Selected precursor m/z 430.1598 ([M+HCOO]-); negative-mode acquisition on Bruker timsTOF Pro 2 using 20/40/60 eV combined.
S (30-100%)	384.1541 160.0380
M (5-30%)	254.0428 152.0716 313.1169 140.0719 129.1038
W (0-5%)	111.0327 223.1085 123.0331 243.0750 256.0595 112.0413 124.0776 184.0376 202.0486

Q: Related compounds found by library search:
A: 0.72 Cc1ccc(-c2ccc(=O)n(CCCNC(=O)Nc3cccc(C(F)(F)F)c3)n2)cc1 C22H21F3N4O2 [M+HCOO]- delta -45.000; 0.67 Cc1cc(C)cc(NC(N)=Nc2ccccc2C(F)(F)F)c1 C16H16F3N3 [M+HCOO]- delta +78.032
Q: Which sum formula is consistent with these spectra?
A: C18H22F3N3O3
Q: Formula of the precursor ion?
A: C19H23F3N3O5-
Q: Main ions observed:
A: 384.1541 C18H21F3N3O3-, 160.0380 C7H5F3N-, 152.0716 C8H10NO2-
Q: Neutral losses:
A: CH2O2 (formic acid from the adduct) to 384.1541
Q: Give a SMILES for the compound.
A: CCNC(=O)CN(CC)C(=O)C1CC(=O)N(c2cccc(C(F)(F)F)c2)C1
Q: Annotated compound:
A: N-ethyl-2-(N-ethyl-1-{5-oxo-1-[3-(trifluoromethyl)phenyl]pyrrolidin-3-yl}formamido)acetamide
